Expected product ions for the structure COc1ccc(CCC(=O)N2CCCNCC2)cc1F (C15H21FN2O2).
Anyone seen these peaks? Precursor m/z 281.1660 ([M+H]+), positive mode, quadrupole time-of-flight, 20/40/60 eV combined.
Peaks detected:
ms2 <- data.frame(mzs = c(77.039, 84.081, 96.038, 101.108, 105.034, 139.056, 238.125, 281.166),
  intensities = c(0.06, 0.04, 0.04, 0.82, 0.05, 0.88, 0.47, 1.00))
